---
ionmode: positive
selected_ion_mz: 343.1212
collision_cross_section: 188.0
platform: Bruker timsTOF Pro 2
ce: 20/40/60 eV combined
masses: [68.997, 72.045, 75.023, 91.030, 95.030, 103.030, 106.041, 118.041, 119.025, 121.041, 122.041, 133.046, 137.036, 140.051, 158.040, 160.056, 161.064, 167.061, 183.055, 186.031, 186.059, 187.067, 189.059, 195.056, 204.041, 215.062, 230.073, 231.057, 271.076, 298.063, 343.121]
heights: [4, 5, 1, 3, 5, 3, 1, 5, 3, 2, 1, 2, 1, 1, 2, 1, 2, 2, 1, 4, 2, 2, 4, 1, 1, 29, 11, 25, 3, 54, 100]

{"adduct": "[M+H]+", "neutral_mass": "342.1128", "candidate_formulas": "C17H15FN4O3 (+3.2 ppm), C11H17F3N4O5 (-3.5 ppm), C12H15F5N4O2 (+7.0 ppm), C16H23ClN2O2S (-8.6 ppm); 74 CHNOPSFCl formulas within 10 ppm", "formula": "C17H15FN4O3", "groups": "amide; benzene ring; pyridine; aryl fluoride", "smiles": "CN(C)C(=O)Cc1nc(-c2ccc(Oc3ccc(F)cc3)nc2)no1", "name": "2-{3-[6-(4-fluorophenoxy)pyridin-3-yl]-1,2,4-oxadiazol-5-yl}-N,N-dimethylacetamide"}
